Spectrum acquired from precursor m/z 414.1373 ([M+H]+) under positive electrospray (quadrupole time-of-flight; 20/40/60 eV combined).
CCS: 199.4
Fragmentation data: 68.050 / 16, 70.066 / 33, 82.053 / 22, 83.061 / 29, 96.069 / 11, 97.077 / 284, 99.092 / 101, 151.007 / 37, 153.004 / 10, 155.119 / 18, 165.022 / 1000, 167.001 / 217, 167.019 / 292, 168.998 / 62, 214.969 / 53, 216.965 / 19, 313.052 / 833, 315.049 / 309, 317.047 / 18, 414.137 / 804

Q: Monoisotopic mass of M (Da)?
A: 413.1288
Q: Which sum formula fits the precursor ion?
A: C17H25ClN5O3S+
Q: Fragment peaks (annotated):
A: 313.052 C12H14ClN4O2S+, 214.969 C7H4ClN2O2S+, 99.092 C5H11N2+, 97.077 C5H9N2+, 70.066 C4H8N+
Q: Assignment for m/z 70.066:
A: C4H8N+
Q: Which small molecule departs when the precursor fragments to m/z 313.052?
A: C5H11NO
Q: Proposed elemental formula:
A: C17H24ClN5O3S
Q: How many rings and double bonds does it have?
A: 8
Q: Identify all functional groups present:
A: amide; tertiary amine; sulfonamide; pyridine; piperazine; aryl chloride
Q: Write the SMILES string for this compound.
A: CCN(CC)C(=O)CN1CCN(S(=O)(=O)c2c[nH]c3nccc(Cl)c23)CC1
Q: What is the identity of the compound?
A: 2-[4-({4-chloro-1H-pyrrolo[2,3-b]pyridin-3-yl}sulfonyl)piperazin-1-yl]-N,N-diethylacetamide
